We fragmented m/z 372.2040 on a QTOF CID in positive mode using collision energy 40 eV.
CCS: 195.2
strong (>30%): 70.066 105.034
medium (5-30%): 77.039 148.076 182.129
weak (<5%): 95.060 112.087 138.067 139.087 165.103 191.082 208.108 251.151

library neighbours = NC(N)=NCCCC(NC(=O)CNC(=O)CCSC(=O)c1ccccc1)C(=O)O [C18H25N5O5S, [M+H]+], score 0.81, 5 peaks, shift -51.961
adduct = [M+H]+
formula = C19H25N5O3
fragments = 208.108 C10H14N3O2+; 182.129 C9H16N3O+; 165.103 C9H13N2O+; 148.076 C9H10NO+; 138.067 C6H8N3O+; 105.034 C7H5O+; 77.039 C6H5+; 70.066 C4H8N+
diagnostic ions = 105.034 = benzoyl; 77.039 = phenyl; 70.066 = pyrrolinium (proline/pyrrolidine immonium)
rdbe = 10
groups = amide; urea; benzene ring; pyrrolidine
smiles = CC(C)c1nc(C2CCCN2C(=O)NCCNC(=O)c2ccccc2)no1
